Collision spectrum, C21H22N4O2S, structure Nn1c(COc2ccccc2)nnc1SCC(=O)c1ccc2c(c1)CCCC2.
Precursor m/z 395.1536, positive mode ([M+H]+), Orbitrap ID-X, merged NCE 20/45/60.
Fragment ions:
ABUNDANT, above 30% of base peak at m/z 395.1541 [C21H23N4O2S+] / 174.1039 [C12H14O+] / 159.0803 [C11H11O+] / 145.1010 [C11H13+] / 144.0932 [C11H12+] / 143.0853 [C11H11+] / 131.0384 [C3H7N4S+] / 129.0697 [C10H9+].
LESS ABUNDANT, 5-30% at m/z 302.1197 / 301.1119 [C15H17N4OS+] / 172.0881 [C12H12O+] / 157.0647 [C11H9O+] / 143.0382 [C4H7N4S+] / 132.0932 [C10H12+] / 128.0620 [C10H8+] / 117.0697 [C9H9+].
